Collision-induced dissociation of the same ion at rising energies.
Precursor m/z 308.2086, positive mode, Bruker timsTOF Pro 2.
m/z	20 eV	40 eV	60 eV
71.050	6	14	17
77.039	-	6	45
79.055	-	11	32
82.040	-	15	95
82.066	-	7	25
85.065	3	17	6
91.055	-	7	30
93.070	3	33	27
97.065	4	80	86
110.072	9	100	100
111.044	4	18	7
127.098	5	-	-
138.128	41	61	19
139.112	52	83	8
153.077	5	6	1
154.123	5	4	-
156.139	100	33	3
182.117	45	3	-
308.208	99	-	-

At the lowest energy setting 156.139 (C9H18NO+) is the base peak; at the highest, 110.072 (C5H8N3+) is.
Q: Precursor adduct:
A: [M+H]+
Q: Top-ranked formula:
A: C15H25N5O2
Q: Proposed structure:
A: CCn1ncc(CNC(=O)N2CC(C)(C)C2C2CCCO2)n1
Q: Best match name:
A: N-[(2-ethyl-2H-1,2,3-triazol-4-yl)methyl]-3,3-dimethyl-2-(oxolan-2-yl)azetidine-1-carboxamide
